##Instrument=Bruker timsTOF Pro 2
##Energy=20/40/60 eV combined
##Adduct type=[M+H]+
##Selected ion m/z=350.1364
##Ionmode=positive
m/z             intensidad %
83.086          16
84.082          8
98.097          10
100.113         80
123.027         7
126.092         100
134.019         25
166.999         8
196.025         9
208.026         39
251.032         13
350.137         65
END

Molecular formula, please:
C17H23N3OS2
Candidate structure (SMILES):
Cc1nc(-c2ccc(CCNC(=O)N3CCCC(C)C3)s2)cs1
